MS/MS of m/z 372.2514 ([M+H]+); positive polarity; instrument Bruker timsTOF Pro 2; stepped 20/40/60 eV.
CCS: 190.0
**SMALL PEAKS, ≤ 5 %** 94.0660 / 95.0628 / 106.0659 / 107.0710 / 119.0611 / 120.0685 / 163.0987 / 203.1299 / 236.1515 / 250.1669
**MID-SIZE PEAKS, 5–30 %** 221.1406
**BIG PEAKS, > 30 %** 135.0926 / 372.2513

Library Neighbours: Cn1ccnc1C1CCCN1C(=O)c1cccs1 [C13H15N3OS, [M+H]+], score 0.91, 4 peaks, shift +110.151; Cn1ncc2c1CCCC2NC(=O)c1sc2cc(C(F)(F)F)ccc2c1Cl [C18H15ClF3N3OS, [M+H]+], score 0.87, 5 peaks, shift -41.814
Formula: C19H29N7O
Fragments: 221.1406 C11H17N4O+; 135.0926 C8H11N2+
Groups: alcohol, secondary amine, pyrrolidine, pyrazole, pyrimidine
Smiles: CN(C)c1cc(N2CC(O)CC2CNCc2c3c(nn2C)CCC3)ncn1
